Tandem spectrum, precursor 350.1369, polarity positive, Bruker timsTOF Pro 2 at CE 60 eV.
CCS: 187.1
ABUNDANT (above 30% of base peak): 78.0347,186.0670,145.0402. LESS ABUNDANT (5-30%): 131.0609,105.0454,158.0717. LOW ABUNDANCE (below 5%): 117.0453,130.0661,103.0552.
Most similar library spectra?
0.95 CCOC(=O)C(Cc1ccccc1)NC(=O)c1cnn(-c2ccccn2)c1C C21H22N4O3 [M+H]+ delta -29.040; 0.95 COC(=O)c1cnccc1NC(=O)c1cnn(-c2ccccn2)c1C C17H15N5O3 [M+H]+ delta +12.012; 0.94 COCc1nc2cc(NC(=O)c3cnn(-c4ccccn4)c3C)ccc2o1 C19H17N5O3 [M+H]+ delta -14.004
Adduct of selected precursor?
[M+H]+
Write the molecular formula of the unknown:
C17H15N7O2
Groups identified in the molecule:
amide; pyridine; furan; pyrazole
Assigned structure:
Cc1ccc(-c2nnc(NC(=O)c3cnn(-c4ccccn4)c3C)[nH]2)o1
